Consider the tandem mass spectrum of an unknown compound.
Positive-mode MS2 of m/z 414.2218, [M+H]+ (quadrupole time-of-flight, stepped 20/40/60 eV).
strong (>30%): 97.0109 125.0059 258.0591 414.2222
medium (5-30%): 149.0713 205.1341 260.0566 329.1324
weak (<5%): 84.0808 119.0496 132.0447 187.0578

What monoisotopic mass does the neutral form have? 413.2137
Annotated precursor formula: C23H32N3O2S+
Which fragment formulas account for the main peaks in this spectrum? 329.1324 C18H21N2O2S+; 258.0591 C14H12NO2S+; 205.1341 C12H17N2O+; 149.0713 C8H9N2O+; 125.0059 C6H5OS+; 97.0109 C5H5S+; 84.0808 C5H10N+
Peak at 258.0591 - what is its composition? C14H12NO2S+
Losses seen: C5H11N (piperidine) to 329.1324
Signature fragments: 84.0808 = tetrahydropyridinium (piperidine type)
Which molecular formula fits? C23H31N3O2S
What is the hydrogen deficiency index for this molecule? 10
Please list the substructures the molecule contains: amide; tertiary amine; benzene ring; piperidine; thiophene
Proposed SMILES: CCC(C)NC(=O)c1cccc(CNC(=O)c2ccc(CN3CCCCC3)s2)c1
